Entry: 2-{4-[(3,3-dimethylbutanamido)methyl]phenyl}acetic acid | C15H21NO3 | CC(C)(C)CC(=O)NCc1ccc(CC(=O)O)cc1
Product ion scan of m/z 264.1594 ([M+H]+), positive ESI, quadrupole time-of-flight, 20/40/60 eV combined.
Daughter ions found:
77.040 16 C6H5+
79.055 10 C6H7+
99.082 6 C6H11O+
103.055 12 C8H7+
104.063 7 C8H8+
105.071 20 C8H9+
107.050 67 C7H7O+
116.108 7 C6H14NO+
131.050 8 C9H7O+
149.060 100 C9H9O2+
218.155 14 C14H20NO+
264.160 29 C15H22NO3+
